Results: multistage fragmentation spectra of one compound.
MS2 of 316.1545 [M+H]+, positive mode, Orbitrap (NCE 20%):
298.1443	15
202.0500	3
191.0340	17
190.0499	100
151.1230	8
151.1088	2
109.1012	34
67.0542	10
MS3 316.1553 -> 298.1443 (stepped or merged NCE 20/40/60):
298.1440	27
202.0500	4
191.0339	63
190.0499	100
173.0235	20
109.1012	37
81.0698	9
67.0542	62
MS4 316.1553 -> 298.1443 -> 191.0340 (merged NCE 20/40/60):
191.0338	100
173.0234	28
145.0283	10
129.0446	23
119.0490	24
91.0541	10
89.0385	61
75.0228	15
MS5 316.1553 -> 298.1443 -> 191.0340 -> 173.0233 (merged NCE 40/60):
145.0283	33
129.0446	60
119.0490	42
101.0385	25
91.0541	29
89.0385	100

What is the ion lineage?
C18H22NO4+ -(H2O)-> C18H20NO3+
From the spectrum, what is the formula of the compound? C18H21NO4
Please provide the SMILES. O=C(NCC1(O)CCCCCC1)c1cc2ccccc2oc1=O
